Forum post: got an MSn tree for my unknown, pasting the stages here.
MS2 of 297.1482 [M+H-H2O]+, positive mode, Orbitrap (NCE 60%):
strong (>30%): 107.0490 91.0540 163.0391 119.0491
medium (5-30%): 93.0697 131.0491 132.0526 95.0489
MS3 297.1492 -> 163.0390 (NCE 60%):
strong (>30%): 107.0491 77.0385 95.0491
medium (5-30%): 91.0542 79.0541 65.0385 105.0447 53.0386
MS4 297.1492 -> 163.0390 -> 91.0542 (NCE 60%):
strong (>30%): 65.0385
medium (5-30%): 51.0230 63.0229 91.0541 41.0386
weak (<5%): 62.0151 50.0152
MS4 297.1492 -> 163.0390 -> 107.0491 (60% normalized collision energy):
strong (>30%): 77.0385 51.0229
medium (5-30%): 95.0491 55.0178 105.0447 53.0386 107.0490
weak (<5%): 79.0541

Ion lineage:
C19H21O3+ -(C10H14)-> C9H7O3+ -(C2O2)-> C7H7O+
{"formula": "C19H22O4", "class": "Prenol lipids / Terpene lactones", "np_class": "Shikimates and Phenylpropanoids > Coumarins > Simple coumarins", "smiles": "CC(C)=CC(O)CC(C)=CCOc1ccc2ccc(=O)oc2c1", "name": "Anisocoumarin h", "reported_from": "Zanthoxylum schinifolium, Baccharis darwinii, Zanthoxylum rhoifolium and 3 more"}
